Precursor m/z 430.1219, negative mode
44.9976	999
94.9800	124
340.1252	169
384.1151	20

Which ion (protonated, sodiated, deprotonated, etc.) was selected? [M+HCOO]-. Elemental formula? C20H17F2N3O3. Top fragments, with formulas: 340.1252 C19H16F2N3O-, 44.9976 CHO2-. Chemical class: Organoheterocyclic compounds > Quinolines and derivatives > Phenylquinolines. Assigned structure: O=C(O)c1cn(-c2ccc(F)cc2)c2cc(N3CCNCC3)c(F)cc2c1=O. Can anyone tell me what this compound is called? Sarafloxacin. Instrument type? Orbitrap ID-X. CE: NCE 20.
